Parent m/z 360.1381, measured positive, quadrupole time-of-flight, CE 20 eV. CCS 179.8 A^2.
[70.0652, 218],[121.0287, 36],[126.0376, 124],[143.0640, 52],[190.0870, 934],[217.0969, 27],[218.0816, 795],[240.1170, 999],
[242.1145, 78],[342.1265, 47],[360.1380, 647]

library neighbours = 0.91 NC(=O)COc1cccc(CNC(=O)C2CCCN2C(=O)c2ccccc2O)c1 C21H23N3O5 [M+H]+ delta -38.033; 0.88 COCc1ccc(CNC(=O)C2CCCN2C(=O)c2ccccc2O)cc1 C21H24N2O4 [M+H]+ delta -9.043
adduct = [M+H]+
formula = C18H21N3O3S
name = 1-(2-hydroxybenzoyl)-N-[1-(4-methyl-1,3-thiazol-2-yl)ethyl]pyrrolidine-2-carboxamide
smiles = Cc1csc(C(C)NC(=O)C2CCCN2C(=O)c2ccccc2O)n1
